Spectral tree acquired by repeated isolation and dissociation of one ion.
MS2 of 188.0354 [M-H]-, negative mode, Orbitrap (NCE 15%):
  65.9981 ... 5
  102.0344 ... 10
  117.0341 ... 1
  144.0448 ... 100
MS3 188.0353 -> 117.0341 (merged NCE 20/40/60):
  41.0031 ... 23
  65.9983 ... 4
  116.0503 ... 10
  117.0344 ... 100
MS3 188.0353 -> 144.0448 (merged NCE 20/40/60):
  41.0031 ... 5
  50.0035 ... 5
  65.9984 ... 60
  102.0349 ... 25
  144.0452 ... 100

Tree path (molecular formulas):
C10H6NO3- -(CO2)-> C9H6NO-
- MolecularFormula: C10H7NO3
- Predicted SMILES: O=C(O)c1cnoc1-c1ccccc1
